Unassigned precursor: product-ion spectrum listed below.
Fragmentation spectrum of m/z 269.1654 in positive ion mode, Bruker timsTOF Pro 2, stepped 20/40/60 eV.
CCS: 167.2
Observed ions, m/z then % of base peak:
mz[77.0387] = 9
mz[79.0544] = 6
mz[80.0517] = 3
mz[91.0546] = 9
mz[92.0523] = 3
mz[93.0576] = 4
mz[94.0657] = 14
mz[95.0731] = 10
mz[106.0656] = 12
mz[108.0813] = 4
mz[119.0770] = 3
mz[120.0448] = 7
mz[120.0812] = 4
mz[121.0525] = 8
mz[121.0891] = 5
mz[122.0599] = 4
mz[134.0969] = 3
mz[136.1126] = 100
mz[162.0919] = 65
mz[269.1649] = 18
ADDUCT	[M+H]+
FORMULA	C17H20N2O
SMILES	c1(C)c(C(=O)Nc2ccc(C)cc2)cc(C)n1C1CC1
